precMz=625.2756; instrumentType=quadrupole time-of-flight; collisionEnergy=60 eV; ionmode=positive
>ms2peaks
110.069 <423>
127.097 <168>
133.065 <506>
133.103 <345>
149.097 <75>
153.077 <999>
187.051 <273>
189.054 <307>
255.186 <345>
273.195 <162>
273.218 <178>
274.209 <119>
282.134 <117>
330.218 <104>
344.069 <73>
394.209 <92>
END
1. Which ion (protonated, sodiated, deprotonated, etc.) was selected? [2M+H]+
2. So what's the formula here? C15H16N6O2
3. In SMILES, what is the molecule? CCn1cnnc1CNC(=O)Nc1cc(-c2ccccc2)on1
